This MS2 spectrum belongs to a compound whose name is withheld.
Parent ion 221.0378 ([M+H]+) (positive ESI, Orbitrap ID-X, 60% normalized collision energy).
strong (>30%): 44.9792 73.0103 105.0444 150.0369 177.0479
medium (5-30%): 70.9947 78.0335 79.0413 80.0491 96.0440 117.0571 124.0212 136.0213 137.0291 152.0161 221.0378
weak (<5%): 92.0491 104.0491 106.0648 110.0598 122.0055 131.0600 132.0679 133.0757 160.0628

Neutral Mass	220.0306
Precursor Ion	C10H9N2O2S+
Fragments	177.0479 C9H9N2S+; 80.0491 C5H6N+; 79.0413 C5H5N+; 78.0335 C5H4N+
Neutral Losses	CO2 (carbon dioxide) to 177.0479
Formula	C10H8N2O2S
Rdbe	8
Groups	carboxylic acid, pyridine, thiazole
Smiles	c1(-c2cccnc2)nc(C)c(C(=O)O)s1
